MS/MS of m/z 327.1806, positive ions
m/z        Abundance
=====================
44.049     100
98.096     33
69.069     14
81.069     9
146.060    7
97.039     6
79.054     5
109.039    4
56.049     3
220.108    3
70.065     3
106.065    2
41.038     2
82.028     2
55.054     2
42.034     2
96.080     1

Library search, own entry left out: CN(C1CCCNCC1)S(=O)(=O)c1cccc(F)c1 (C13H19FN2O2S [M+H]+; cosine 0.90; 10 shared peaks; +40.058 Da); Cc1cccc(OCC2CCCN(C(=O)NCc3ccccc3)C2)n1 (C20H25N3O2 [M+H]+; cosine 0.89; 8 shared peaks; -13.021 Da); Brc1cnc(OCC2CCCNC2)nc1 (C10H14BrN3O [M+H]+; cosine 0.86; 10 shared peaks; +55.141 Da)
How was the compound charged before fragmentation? [M+H]+
Candidate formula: C18H22N4O2
Give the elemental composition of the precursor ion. C18H23N4O2+
Substructures: urea; benzene ring; piperidine; pyrimidine
Canonical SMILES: Cc1ccc(NC(=O)N2CCCC(COc3ncccn3)C2)cc1
MS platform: Orbitrap ID-X
Energy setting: NCE 60
